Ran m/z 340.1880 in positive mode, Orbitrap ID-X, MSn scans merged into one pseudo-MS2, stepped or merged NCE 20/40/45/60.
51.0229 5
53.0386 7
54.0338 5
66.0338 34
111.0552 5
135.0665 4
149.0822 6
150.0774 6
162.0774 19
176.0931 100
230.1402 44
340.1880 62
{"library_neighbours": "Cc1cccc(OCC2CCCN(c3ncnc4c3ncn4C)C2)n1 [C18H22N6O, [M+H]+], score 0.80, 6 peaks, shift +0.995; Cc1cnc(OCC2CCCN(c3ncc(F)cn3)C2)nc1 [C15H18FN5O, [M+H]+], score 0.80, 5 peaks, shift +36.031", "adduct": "[M+H]+", "candidate_formulas": "C17H21N7O (-0.1 ppm), C16H31ClFNOS (+2.5 ppm), C15H31FNO2PS (+3.0 ppm); 18 CHNOPSFCl formulas within 5 ppm", "formula": "C17H21N7O", "precursor_ion": "C17H22N7O+", "fragments": "230.1402 C12H16N5+; 176.0931 C8H10N5+; 162.0774 C7H8N5+; 150.0774 C6H8N5+; 53.0386 C4H5+", "groups": "piperidine; pyrimidine", "smiles": "Cc1cnc(OCC2CCCN(c3ccc4nnc(C)n4n3)C2)nc1"}
